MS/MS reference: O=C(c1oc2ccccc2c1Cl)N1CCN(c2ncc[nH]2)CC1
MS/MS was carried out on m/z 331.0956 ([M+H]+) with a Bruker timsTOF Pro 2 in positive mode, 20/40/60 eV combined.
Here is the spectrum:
110.072 | 3
123.000 | 38
178.991 | 84
179.094 | 11
222.032 | 3
277.109 | 4
331.097 | 100
Collision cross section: 173.1
